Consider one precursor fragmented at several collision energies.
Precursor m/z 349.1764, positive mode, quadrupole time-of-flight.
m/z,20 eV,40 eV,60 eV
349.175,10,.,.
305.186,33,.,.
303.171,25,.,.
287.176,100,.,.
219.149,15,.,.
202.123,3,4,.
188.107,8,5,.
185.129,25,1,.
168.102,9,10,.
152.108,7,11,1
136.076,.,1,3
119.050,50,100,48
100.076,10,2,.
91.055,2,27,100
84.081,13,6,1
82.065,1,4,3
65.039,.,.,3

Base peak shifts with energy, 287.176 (C17H23N2O2+) first, then 91.055 (C7H7+) at the top of the ramp.
Q: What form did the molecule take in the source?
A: [M+H]+
Q: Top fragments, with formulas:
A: 305.186 C17H25N2O3+; 303.171 C17H23N2O3+; 287.176 C17H23N2O2+; 219.149 C13H19N2O+; 185.129 C9H17N2O2+; 168.102 C9H14NO2+; 152.108 C9H14NO+; 119.050 C8H7O+
Q: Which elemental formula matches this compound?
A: C18H24N2O5
Q: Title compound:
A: 2-methoxy-2-methyl-3-[4-(3-methylbenzamido)piperidin-1-yl]-3-oxopropanoic acid
Q: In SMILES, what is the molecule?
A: COC(C)(C(=O)O)C(=O)N1CCC(NC(=O)c2cccc(C)c2)CC1
